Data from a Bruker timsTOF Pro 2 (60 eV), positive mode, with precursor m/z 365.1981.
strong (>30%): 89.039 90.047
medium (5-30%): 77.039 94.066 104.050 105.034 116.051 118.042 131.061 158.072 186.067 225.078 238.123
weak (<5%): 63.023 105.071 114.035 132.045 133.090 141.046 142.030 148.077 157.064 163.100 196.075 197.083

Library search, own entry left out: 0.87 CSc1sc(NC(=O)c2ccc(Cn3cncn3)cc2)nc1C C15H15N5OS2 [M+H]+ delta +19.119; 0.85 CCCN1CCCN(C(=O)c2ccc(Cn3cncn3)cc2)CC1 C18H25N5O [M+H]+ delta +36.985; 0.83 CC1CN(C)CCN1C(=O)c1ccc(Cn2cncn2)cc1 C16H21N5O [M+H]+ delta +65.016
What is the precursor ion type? [M+H]+
Provide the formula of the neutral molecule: C21H24N4O2
Identify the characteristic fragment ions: 105.034 = benzoyl, 77.039 = phenyl
Canonical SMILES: COc1ccc(C(C)(C)C)cc1NC(=O)c1ccc(Cn2cncn2)cc1
Compound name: N-(5-tert-butyl-2-methoxyphenyl)-4-[(1H-1,2,4-triazol-1-yl)methyl]benzamide
